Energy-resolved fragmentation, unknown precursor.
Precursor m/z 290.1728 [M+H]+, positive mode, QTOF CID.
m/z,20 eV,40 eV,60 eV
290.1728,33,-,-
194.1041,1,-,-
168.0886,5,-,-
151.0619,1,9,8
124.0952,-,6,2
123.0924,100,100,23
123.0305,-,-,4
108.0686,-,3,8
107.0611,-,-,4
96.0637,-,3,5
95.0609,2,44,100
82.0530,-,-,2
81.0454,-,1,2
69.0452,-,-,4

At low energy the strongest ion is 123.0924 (C7H11N2+), but at high energy 95.0609 (C5H7N2+) outgrows it.
Write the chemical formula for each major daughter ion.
123.0924 C7H11N2+; 95.0609 C5H7N2+
Best-fit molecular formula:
C13H19N7O
In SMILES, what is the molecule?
CCn1ccnc1C(C)NC(=O)c1nc2n(n1)CCCN2
